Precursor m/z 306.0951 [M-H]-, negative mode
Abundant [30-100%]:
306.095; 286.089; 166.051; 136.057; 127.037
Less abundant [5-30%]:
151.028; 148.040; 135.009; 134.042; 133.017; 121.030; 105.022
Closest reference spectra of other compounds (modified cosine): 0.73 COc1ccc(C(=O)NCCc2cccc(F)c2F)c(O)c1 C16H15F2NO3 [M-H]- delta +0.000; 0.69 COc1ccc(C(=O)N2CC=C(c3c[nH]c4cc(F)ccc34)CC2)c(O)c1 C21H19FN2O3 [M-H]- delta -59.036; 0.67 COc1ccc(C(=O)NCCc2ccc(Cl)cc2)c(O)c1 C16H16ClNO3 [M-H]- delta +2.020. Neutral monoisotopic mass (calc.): 307.1020. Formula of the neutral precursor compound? C16H15F2NO3. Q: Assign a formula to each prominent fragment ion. 286.089 C16H13FNO3-; 166.051 C8H8NO3-; 151.028 C7H5NO3-; 148.040 C8H6NO2-; 136.057 C8H7FN-; 135.009 C7H3O3-; 133.017 C7H3NO2-; 127.037 C7H5F2-. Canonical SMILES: COc1ccc(C(=O)NCCc2c(F)cccc2F)c(O)c1. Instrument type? Bruker timsTOF Pro 2. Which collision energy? stepped 20/40/60 eV. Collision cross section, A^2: 172.7.
